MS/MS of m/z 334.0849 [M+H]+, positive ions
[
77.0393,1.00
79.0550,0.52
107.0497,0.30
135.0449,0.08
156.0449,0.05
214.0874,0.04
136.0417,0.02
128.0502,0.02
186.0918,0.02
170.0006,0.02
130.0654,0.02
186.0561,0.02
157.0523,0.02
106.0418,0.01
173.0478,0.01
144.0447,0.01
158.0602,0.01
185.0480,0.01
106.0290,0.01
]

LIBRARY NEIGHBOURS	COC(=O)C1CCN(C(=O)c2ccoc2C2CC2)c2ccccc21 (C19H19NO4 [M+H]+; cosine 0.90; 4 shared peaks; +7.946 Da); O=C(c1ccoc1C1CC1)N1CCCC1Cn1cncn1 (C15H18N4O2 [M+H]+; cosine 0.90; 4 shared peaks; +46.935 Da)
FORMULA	C17H16ClNO4
PRECURSOR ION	C17H17ClNO4+
FRAGMENTS	214.0874 C13H12NO2+; 135.0449 C8H7O2+; 107.0497 C7H7O+; 79.0550 C6H7+; 77.0393 C6H5+
NAME	N-(8-chloro-3,4-dihydro-2H-1,5-benzodioxepin-7-yl)-2-cyclopropylfuran-3-carboxamide
SMILES	O=C(Nc1cc2c(cc1Cl)OCCCO2)c1ccoc1C1CC1
INSTRUMENT	Bruker timsTOF Pro 2
COLLISION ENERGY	60 eV
CCS	177.6
